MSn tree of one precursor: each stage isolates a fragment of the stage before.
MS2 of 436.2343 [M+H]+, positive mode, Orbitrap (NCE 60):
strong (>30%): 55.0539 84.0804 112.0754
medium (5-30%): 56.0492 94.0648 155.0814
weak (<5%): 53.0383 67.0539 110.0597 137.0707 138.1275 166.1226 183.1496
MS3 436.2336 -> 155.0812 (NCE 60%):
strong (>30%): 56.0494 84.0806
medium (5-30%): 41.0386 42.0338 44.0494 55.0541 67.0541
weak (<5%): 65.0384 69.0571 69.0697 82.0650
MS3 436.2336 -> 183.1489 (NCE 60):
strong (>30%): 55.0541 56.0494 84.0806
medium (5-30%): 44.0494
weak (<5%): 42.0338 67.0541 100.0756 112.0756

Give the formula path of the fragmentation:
C24H30N5O3+ -(C17H19N3O)-> C7H11N2O2+
C24H30N5O3+ -(C14H11N3O2)-> C10H19N2O+
Suggest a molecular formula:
C24H29N5O3
Name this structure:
N3-(CYCLOPROPYLMETHYL)-N1-{4-[(PHENYLCARBAMOYL)AMINO]PHENYL}PIPERIDINE-1,3-DICARBOXAMIDE
SMILES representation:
O=C(Nc1ccccc1)Nc1ccc(NC(=O)N2CCCC(C(=O)NCC3CC3)C2)cc1
